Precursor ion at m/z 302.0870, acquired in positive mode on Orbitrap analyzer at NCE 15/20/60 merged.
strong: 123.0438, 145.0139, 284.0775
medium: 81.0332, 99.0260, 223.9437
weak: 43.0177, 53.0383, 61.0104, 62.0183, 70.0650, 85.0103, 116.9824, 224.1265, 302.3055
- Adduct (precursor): [M+H]+
- Anyone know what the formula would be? C13H19NO3S2
- Which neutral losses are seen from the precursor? H2O (water) to 284.0775
- Best-matching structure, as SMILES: Cc1cc(C(=O)NCC2(O)CSCCSC2)c(C)o1
